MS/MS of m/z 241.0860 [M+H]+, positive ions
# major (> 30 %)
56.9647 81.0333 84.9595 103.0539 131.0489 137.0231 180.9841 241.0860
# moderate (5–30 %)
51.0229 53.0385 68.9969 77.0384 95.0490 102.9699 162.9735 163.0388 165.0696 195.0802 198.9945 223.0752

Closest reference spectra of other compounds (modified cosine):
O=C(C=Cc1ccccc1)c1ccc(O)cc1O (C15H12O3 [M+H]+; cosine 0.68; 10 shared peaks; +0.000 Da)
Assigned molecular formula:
C15H12O3
Q: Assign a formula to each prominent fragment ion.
137.0231 C7H5O3+, 103.0539 C8H7+, 81.0333 C5H5O+
Any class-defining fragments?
77.0384 = phenyl
What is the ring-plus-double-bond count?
10
Compound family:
Flavonoids
Which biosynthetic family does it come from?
Shikimates and Phenylpropanoids > Flavonoids > Flavanones
Structure, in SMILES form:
O=C1CC(c2ccccc2)Oc2cc(O)ccc21
Name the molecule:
7-hydroxyflavanone
Natural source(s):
Virola surinamensis, Zuccagnia punctata, Muntingia calabura, among others
Instrument:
Orbitrap ID-X, MSn scans merged into one pseudo-MS2
Collision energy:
NCE 20/30/40/60 merged
